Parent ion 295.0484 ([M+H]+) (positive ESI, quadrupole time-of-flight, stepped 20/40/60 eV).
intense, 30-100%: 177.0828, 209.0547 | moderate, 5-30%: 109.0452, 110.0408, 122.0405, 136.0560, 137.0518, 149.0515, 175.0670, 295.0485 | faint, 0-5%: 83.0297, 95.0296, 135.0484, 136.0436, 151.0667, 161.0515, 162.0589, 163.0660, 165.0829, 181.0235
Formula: C12H11FN4S2
Smiles: CCn1c(CSc2nncs2)nc2cc(F)ccc21
